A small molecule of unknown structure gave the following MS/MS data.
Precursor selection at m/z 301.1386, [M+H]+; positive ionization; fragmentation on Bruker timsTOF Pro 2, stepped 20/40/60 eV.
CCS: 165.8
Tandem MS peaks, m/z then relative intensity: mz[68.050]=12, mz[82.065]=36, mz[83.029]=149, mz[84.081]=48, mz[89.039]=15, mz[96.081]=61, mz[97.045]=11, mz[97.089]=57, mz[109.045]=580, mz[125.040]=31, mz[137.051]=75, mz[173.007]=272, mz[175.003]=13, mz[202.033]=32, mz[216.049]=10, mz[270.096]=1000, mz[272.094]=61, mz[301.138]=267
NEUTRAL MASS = 300.1308
PRECURSOR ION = C14H22FN2O2S+
FRAGMENTS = 270.096 C13H17FNO2S+, 202.033 C8H9FNO2S+, 173.007 C7H6FO2S+, 109.045 C7H6F+, 97.089 C6H11N+, 96.081 C6H10N+, 84.081 C5H10N+, 82.065 C5H8N+
DIAGNOSTIC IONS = 109.045 = fluorobenzyl, 84.081 = tetrahydropyridinium (piperidine type)
FORMULA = C14H21FN2O2S
RDBE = 5
SMILES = CNCC1CCN(S(=O)(=O)c2cc(C)ccc2F)CC1
